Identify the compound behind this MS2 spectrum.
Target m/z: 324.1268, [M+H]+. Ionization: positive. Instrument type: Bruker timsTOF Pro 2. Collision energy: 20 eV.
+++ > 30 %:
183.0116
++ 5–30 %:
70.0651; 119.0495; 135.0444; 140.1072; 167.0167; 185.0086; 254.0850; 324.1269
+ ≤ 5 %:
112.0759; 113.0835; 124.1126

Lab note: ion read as [M+H]+, so M = 324.1268 - 1.0073 = 323.1195 Da.
formula_candidates=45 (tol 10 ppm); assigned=C16H21NO4S; error=+1.2 ppm; rdbe=7
Peak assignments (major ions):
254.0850 C12H16NO3S+, loss of C4H6O
183.0116 C8H7O3S+, loss of C8H15NO
167.0167 C8H7O2S+, loss of C8H15NO2
140.1072 C8H14NO+, loss of C8H8O3S
70.0651 C4H8N+, loss of C12H14O4S
Parts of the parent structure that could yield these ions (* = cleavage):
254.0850 *CN(C1CC1)S(=O)(=O)c1ccc2c(c1)CCO2
183.0116 *S(=O)(=O)c1ccc2c(c1)CCO2
140.1072 *N(CC1CCOC1)C1CC1
70.0651 *CN(*)C1CC1
So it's O=S(=O)(c1ccc2c(c1)CCO2)N(CC1CCOC1)C1CC1, which fits C16H21NO4S.
